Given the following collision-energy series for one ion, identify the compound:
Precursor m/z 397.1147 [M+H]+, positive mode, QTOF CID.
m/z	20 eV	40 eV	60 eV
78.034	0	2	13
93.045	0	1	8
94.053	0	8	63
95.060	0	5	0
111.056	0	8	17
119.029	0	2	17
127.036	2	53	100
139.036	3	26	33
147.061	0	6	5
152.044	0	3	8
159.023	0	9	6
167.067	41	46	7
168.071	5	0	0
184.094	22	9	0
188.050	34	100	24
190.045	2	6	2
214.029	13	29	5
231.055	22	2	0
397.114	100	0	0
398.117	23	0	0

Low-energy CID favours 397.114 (C17H19F2N4O3S+), whereas high-energy CID favours 127.036 (C7H5F2+).
Q: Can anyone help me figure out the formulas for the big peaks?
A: 184.094 C10H12F2N+; 167.067 C10H9F2+; 139.036 C8H5F2+; 127.036 C7H5F2+; 119.029 C8H4F+; 111.056 C5H7N2O+; 94.053 C5H6N2+; 78.034 C5H4N+
Q: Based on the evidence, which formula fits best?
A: C17H18F2N4O3S
Q: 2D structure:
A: CNS(=O)(=O)c1ccc(NC(=O)NCC2(c3ccc(F)cc3F)CC2)nc1
